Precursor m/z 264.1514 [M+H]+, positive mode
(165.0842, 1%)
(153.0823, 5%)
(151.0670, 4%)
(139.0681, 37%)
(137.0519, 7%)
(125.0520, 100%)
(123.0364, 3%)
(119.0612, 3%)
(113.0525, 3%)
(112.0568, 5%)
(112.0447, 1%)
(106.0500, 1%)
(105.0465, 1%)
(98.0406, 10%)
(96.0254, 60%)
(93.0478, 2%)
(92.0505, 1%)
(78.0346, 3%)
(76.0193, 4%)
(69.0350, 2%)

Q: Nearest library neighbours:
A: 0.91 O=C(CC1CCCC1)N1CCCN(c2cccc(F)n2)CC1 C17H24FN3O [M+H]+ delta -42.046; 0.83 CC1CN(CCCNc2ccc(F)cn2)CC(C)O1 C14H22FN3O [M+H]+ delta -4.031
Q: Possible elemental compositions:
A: C16H22ClN (+0.2 ppm), C14H18FN3O (+2.8 ppm), C14H21N3S (-5.7 ppm), C9H18F5N3 (+7.7 ppm); 10 CHNOPSFCl formulas within 10 ppm
Q: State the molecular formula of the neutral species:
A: C14H18FN3O
Q: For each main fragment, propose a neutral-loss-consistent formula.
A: 139.0681 C7H8FN2+, 137.0519 C7H6FN2+, 125.0520 C6H6FN2+, 98.0406 C5H5FN+, 96.0254 C5H3FN+
Q: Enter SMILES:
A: N1(c2cccc(F)n2)CCCN(C(=O)C2CC2)CC1
Q: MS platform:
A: Bruker timsTOF Pro 2
Q: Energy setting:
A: 60 eV
Q: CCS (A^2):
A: 151.3
